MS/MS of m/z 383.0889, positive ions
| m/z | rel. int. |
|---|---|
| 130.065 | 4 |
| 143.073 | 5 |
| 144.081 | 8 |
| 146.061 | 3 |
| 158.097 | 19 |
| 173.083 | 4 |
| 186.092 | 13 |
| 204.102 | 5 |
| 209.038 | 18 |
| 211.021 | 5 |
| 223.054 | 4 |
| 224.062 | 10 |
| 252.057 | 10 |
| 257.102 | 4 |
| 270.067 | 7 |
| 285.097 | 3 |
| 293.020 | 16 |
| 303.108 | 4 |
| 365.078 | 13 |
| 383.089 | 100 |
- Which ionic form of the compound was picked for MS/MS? [M+H]+
- So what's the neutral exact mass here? 382.0810
- Write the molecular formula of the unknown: C14H17F3N2O5S
- Which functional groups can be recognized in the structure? carboxylic acid, aniline nitrogen, sulfonamide, benzene ring, morpholine, trifluoromethyl
- Any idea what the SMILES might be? c1(N2CC(C(F)(F)F)OC(C)(C)C2)ccc(S(N)(=O)=O)cc1C(=O)O
- MS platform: Bruker timsTOF Pro 2
- CE: 20/40/60 eV combined
- Collision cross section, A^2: 185.5
